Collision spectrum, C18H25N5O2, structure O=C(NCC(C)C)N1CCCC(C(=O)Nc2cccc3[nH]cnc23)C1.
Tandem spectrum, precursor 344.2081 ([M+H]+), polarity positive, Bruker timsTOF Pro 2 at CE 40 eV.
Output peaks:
84.0812	100 (C5H10N+)
134.0721	86 (C7H8N3+)
227.1298	53 (C13H15N4+)
160.0513	46 (C8H6N3O+)
112.0764	39 (C6H10NO+)
146.0720	36 (C8H8N3+)
211.1445	12 (C11H19N2O2+)
271.1193	9 (C14H15N4O2+)
183.1494	7 (C10H19N2O+)
184.0873	6 (C11H10N3+)
245.1402	6 (C13H17N4O+)
198.1033	5 (C12H12N3+)
253.1086	4 (C14H13N4O+)
172.0874	4 (C10H10N3+)
94.0659	3 (C6H8N+)
110.0607	3 (C6H8NO+)
